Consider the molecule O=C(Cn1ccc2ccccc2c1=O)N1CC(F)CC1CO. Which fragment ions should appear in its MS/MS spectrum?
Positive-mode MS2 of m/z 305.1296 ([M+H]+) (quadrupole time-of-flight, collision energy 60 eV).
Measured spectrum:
Intense: 128.0498
Moderate: 82.0640, 102.0732, 158.0619
Faint: 101.0369, 129.0482
CCS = 165.3
